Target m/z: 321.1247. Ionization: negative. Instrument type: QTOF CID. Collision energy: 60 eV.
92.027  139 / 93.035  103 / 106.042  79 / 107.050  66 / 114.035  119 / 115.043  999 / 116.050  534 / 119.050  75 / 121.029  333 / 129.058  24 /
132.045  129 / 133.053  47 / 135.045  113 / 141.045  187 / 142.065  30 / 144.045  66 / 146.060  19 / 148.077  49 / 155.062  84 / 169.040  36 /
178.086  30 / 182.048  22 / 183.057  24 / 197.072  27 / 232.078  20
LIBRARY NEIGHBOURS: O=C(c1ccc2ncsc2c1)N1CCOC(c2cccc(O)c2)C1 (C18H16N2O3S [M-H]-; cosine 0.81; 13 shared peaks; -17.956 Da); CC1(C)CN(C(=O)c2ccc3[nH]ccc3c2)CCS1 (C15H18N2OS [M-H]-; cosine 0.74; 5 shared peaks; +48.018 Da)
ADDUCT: [M-H]-
FORMULA: C19H18N2O3
FRAGMENTS: 121.029 C7H5O2-, 116.050 C8H6N-, 115.043 C8H5N-
NAME: 3-[4-(1H-indole-4-carbonyl)morpholin-2-yl]phenol
SMILES: O=C(c1cccc2[nH]ccc12)N1CCOC(c2cccc(O)c2)C1
